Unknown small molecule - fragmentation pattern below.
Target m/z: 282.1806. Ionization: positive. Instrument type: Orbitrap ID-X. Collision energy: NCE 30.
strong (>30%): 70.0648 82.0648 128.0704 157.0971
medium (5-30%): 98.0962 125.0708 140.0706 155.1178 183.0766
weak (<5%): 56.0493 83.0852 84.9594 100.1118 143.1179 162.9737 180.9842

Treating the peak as [M+H]+ leaves a neutral of 282.1806 - 1.0073 = 281.1733 Da.
Exam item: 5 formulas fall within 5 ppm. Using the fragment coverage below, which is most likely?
C9H24ClN7O +0.8 ppm, 33%
C12H25F2N3S -1.4 ppm, 50%
C8H24N7O2P +1.5 ppm, 89%
C14H23N3O3 -2.2 ppm, 97%
C14H26ClF2N +4.1 ppm, 32%
In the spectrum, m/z 183.0766 is attributed to C8H11N2O3+ from C14H23N3O3, which C8H24N7O2P cannot reproduce.
Taking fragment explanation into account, C14H23N3O3 ranks highest (-2.2 ppm; RDBE 5).
Key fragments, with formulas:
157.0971 C7H13N2O2+, loss of C7H11NO
155.1178 C8H15N2O+, loss of C6H9NO2
140.0706 C7H10NO2+, loss of C7H14N2O
128.0704 C6H10NO2+, loss of C8H14N2O
125.0708 C6H9N2O+, loss of C8H15NO2
82.0648 C5H8N+, loss of C9H16N2O3
70.0648 C4H8N+, loss of C10H16N2O3
What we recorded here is N-cyclohexyl-3-oxo-1-oxa-4,8-diazaspiro[4.5]decane-8-carboxamide, with formula C14H23N3O3 and SMILES O=C1COC2(CCN(C(=O)NC3CCCCC3)CC2)N1.
